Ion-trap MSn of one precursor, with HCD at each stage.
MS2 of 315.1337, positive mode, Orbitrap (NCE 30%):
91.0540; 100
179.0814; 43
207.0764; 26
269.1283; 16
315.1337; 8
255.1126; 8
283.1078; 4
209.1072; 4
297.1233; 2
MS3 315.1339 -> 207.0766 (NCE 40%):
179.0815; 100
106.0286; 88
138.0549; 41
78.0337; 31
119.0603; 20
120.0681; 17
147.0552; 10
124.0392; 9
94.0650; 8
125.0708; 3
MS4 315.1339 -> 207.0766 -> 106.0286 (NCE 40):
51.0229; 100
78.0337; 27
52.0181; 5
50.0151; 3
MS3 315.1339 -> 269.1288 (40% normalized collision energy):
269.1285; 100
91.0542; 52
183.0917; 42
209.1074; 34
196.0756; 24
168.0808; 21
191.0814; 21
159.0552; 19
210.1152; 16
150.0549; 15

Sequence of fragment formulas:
C17H19N2O4+ -(C7H8O)-> C10H11N2O3+
C17H19N2O4+ -(CH2O2)-> C16H17N2O2+
ADDUCT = [M+H]+
FORMULA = C17H18N2O4
SMILES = COC(=O)C(=Cc1cnc(C)n1Cc1ccccc1)CC(=O)O
